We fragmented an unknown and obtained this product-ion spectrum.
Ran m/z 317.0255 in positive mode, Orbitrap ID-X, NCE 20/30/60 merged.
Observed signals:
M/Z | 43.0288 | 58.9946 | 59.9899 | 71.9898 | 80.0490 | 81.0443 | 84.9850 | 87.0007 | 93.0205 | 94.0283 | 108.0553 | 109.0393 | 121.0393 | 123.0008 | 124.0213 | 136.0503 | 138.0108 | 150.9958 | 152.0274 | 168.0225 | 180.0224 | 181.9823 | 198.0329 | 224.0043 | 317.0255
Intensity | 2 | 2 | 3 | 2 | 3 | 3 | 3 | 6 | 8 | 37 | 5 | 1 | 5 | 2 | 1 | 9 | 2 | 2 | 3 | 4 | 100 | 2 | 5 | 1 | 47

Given [M+H]+, one obtains M = 317.0255 - 1.0073 = 316.0182 Da.
Candidates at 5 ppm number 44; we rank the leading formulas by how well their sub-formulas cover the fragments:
C13H9N4O2PS -0.5 ppm, 100%
C12H5FN6O2S +1.1 ppm, 100%
C9H6F2N6O3S -2.5 ppm, 100%
C14H9ClN4OS -1.1 ppm, 98%
C14H9ClN4OS or C13H9N4O2PS? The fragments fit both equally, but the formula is C14H9ClN4OS (-1.1 ppm, RDBE 12).
Assigned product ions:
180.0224 C7H6N3OS+, loss of C7H4ClN
168.0225 C6H6N3OS+, loss of C8H4ClN
152.0274 C6H6N3S+, loss of C8H4ClNO
136.0503 C6H6N3O+, loss of C8H4ClNS
108.0553 C5H6N3+, loss of C9H4ClNOS
Here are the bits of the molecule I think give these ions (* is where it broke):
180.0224 *CSc1nnc(-c2ccco2)n1*
168.0225 *Sc1nnc(-c2ccco2)n1*
136.0503 *c1nnc(-c2ccco2)n1*
Everything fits Clc1ccccc1C1=Nn2c(nnc2-c2ccco2)SC1, a C14H9ClN4OS molecule.
